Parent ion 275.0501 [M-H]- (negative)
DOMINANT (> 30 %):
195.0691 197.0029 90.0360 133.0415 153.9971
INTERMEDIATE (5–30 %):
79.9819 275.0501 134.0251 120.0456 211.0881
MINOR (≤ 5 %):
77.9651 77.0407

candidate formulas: C21H8O (-0.5 ppm), C13H12N2O3S (+1.9 ppm), C10H10F2N2O5 (+5.8 ppm), C7H14F2N2O5S (-6.4 ppm), C7H17ClN2O5S (+9.8 ppm); 49 CHNOPSFCl formulas within 10 ppm
formula: C13H12N2O3S
fragments: 197.0029 C7H5N2O3S-, 195.0691 C13H9NO-, 153.9971 C6H4NO2S-, 120.0456 C7H6NO-, 90.0360 C6H4N-, 79.9819 H2NO2S-, 77.9651 NO2S-
groups: amide; sulfonamide; benzene ring
smiles: NS(=O)(=O)c1cccc(NC(=O)c2ccccc2)c1
name: N-(3-sulfamoylphenyl)benzamide
instrument: Bruker timsTOF Pro 2
collision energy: 40 eV
ccs: 163.1
